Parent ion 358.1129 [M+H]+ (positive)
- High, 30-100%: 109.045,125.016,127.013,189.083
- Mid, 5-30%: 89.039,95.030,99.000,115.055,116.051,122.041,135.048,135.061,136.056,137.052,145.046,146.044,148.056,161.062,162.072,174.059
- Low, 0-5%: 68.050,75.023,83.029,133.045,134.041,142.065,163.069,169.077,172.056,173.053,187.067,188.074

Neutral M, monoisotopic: 357.1044
Deduce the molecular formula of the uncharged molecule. C19H17ClFN3O
Identify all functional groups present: amide; benzene ring; pyrazole; aryl fluoride; aryl chloride
Top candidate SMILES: O=C(Cc1ccc(Cl)cc1)NCCc1ccn(-c2ccc(F)cc2)n1
Instrument: Bruker timsTOF Pro 2
CE: 60 eV
CCS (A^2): 183.6
